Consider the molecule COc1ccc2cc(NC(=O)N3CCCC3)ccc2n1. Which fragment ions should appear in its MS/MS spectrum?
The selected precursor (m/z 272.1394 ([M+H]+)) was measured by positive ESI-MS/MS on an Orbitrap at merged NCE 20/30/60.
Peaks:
peak 72.0806 / 55 "C4H10N+"
peak 141.0447 / 23 "C9H5N2+"
peak 158.0474 / 53 "C9H6N2O+"
peak 169.0397 / 229 "C10H5N2O+"
peak 186.0425 / 336 "C10H6N2O2+"
peak 187.0503 / 162 "C10H7N2O2+"
peak 201.0659 / 1000 "C11H9N2O2+"
peak 272.1398 / 230 "C15H18N3O2+"
